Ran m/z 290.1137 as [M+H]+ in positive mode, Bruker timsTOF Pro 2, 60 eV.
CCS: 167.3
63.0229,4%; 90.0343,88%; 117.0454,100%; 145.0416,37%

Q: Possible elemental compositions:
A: C14H15N3O4 (+0.6 ppm), C7H21ClN5O3P (-2.2 ppm), C11H22ClF2NOS (-5.0 ppm), C9H21FNO6P (-9.1 ppm); 32 CHNOPSFCl formulas within 10 ppm
Q: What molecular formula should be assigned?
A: C14H15N3O4
Q: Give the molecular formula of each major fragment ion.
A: 145.0416 C8H5N2O+, 117.0454 C7H5N2+
Q: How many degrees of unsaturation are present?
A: 9
Q: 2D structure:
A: COC1(C(=O)O)CCN(C(=O)c2ccc3[nH]ncc3c2)C1
Q: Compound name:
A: 1-(1H-indazole-5-carbonyl)-3-methoxypyrrolidine-3-carboxylic acid
